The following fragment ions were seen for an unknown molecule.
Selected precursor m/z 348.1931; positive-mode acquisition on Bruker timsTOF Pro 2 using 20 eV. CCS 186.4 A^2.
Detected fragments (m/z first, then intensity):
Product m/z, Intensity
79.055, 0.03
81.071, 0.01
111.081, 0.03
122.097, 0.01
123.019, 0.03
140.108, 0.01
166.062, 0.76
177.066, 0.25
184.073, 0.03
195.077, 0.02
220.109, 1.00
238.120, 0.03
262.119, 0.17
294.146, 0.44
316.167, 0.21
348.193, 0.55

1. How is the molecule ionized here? [M+H]+
2. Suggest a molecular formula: C18H25N3O4
3. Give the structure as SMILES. COC1CCC2OCCN(C(=O)c3cnc(OCC4CC4)cn3)C2C1
